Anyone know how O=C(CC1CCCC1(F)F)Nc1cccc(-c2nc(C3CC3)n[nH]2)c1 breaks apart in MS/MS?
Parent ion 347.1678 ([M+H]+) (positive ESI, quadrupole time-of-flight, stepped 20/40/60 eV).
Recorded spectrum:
BEGIN PEAKS
77.039:4,
79.055:8 C6H7+,
81.070:11 C6H9+,
85.045:6 C5H6F+,
99.061:4 C6H8F+,
117.045:4,
119.061:7,
173.093:4,
184.087:25 C11H10N3+,
199.098:25 C11H11N4+,
201.114:37 C11H13N4+,
227.093:25 C12H11N4O+,
241.109:8 C13H13N4O+,
307.156:8 C18H19N4O+,
327.162:85 C18H20FN4O+,
347.169:100 C18H21F2N4O+
END PEAKS
Collision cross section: 190.3
